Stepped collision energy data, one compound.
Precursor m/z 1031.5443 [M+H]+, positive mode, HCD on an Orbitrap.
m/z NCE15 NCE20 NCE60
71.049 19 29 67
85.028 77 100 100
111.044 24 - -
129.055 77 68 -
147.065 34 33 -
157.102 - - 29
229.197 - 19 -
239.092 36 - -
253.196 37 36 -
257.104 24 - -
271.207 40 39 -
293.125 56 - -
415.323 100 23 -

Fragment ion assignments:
147.065 C6H11O4+; 129.055 C6H9O3+; 111.044 C6H7O2+; 85.028 C4H5O2+; 71.049 C4H7O+
Assigned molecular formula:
C51H82O21
To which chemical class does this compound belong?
Steroids and steroid derivatives / Steroidal glycosides
Origin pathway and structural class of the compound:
Terpenoids; Steroids
Assigned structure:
CC1=C(CCC(C)COC2OC(CO)C(O)C(O)C2O)OC2CC3C4CC=C5CC(OC6OC(CO)C(OC7OC(C)C(O)C(O)C7O)C(O)C6OC6OC(C)C(O)C(O)C6O)CCC5(C)C4CCC3(C)C12
What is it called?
Pseudoprotodioscin
Which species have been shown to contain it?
Smilax china, Dioscorea panthaica, Smilax stans and 8 more
